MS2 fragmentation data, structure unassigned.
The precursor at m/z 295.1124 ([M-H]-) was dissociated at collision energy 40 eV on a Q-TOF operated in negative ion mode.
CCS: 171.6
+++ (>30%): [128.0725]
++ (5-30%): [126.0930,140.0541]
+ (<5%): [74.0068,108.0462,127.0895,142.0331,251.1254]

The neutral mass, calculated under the [M-H]- assumption, is 295.1124 + 1.0073 = 296.1197 Da.
Elemental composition C14H20N2O3S (+0.7 ppm, RDBE 6), picked from 35 formulas within 10 ppm.
Working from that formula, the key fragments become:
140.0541 C7H10NS-, loss of C7H9NO3
128.0725 C6H10NO2-, loss of C8H9NOS
126.0930 C7H12NO-, loss of C7H7NO2S
These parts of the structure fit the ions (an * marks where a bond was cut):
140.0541 *CCCc1csc(C)n1
128.0725 *N1CCCC(C(=O)O)C1
126.0930 *CC(=O)N1CCCC(*)C1
Hit: 1-[4-(2-methyl-1,3-thiazol-4-yl)butanoyl]piperidine-3-carboxylic acid, C14H20N2O3S, Cc1nc(CCCC(=O)N2CCCC(C(=O)O)C2)cs1
Other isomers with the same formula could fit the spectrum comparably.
